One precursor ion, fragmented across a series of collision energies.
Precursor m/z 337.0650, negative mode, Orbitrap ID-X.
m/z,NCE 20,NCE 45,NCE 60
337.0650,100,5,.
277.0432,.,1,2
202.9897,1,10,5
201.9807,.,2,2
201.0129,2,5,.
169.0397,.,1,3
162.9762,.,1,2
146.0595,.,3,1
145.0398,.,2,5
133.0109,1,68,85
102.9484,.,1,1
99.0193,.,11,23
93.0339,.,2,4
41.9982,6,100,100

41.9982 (CNO-) becomes the base peak at high energy, while 337.0650 (C18H13N2O3S-) holds that role at low energy.
Adduct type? [M-H]-. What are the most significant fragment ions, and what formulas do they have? 41.9982 CNO-. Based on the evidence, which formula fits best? C18H14N2O3S. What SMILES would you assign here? COC(=O)Nc1nc(-c2ccccc2)c(C(=O)c2ccccc2)s1.
